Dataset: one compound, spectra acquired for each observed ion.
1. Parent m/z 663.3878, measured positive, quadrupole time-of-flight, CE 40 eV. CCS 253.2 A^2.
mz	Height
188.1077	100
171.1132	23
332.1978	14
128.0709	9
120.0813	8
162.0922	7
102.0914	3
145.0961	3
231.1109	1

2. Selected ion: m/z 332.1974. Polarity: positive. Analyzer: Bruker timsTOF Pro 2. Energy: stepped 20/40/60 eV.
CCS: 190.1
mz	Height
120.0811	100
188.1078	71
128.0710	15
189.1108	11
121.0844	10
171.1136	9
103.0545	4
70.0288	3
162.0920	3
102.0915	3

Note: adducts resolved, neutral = 331.1903 from 663.3878 as [2M+H]+; 331.1901 from 332.1974 as [M+H]+.
formula	C18H25N3O3
fragments	from the [2M+H]+ precursor, 332.1978 C18H26N3O3+, 188.1077 C12H14NO+, 171.1132 C8H15N2O2+, 128.0709 C6H10NO2+, 120.0813 C8H10N+
name	N-[1-(4-cyclopropaneamidophenyl)ethyl]-3-methylmorpholine-4-carboxamide
smiles	CC(NC(=O)N1CCOCC1C)c1ccc(NC(=O)C2CC2)cc1
